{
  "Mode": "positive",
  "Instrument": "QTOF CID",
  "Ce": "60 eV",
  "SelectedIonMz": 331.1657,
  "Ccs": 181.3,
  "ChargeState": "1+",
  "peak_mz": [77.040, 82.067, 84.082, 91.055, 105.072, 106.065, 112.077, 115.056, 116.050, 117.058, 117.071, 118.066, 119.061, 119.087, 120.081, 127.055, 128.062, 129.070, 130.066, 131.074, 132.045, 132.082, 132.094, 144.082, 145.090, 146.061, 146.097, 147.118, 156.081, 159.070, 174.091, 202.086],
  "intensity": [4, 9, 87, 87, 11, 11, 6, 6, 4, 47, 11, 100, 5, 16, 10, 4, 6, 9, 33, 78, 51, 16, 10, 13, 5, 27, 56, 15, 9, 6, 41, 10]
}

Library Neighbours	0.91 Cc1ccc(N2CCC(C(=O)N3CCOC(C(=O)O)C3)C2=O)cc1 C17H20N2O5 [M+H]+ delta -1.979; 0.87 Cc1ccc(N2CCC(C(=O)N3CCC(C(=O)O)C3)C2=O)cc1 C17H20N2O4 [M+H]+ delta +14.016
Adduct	[M+H]+
Formula	C18H22N2O4
Fragments	146.097 C10H12N+; 131.074 C9H9N+; 118.066 C8H8N+; 91.055 C7H7+; 84.082 C5H10N+
Groups	carboxylic acid; amide; lactam; benzene ring; pyrrolidine
Smiles	Cc1ccc(N2CCC(C(=O)N3CCC(C)(C(=O)O)C3)C2=O)cc1
